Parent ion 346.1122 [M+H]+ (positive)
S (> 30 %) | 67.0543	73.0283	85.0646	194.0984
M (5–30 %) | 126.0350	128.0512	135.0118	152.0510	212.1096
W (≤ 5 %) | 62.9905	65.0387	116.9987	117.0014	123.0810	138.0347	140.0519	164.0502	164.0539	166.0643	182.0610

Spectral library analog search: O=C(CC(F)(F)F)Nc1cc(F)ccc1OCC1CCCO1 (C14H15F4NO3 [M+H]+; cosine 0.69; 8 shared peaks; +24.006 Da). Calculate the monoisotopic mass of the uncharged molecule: 345.1046. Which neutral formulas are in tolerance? C15H20FNO5S (+0.9 ppm), C11H19N7O2S2 (+2.2 ppm), C9H21FN5O4PS (+3.9 ppm), C12H19ClF3N3O3 (-5.2 ppm), C10H18F3N5O3S (-9.6 ppm); 71 CHNOPSFCl formulas within 10 ppm. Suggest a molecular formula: C15H20FNO5S. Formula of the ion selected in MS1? C15H21FNO5S+. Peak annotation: 85.0646 C5H9O+; 73.0283 C3H5O2+; 67.0543 C5H7+. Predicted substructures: amide; sulfone; benzene ring; aryl fluoride. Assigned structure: CS(=O)(=O)CCC(=O)Nc1cc(F)ccc1OCC1CCCO1. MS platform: Bruker timsTOF Pro 2. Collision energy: 40 eV. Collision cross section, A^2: 176.5.
